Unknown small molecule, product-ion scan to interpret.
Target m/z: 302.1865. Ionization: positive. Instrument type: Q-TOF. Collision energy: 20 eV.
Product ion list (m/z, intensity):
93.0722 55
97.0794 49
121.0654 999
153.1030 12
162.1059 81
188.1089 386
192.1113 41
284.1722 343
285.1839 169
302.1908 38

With [M+H]+ as the ion type, we get M = 302.1865 - 1.0073 = 301.1792.
For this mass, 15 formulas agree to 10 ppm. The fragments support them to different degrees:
C8H25FN7O2P +0.3 ppm, 80%
C17H23N3O2 +0.7 ppm, 80%
C10H20FN9O +5.8 ppm, 82%
Equal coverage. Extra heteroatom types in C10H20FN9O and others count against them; C17H23N3O2 stands (+0.7 ppm, RDBE 8).
Explained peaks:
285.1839 C17H23N3O+, loss of HO
188.1089 C12H14NO+, loss of C5H10N2O
162.1059 C11H14O+, loss of C6H10N3O
121.0654 C8H9O+, loss of C9H15N3O
93.0722 C7H9+, loss of C10H15N3O2
Here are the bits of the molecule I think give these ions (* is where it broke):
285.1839 *Cc1ccc(CNC2CCOC2c2cnn(C)c2C)cc1
188.1089 *Cc1ccc(CNC2CCOC2*)cc1
121.0654 *Cc1ccc(CO)cc1
Matched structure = [4-({[(2R,3S)-2-(1,5-dimethyl-1H-pyrazol-4-yl)oxolan-3-yl]amino}methyl)phenyl]methanol, C17H23N3O2, Cc1c(C2OCCC2NCc2ccc(CO)cc2)cnn1C
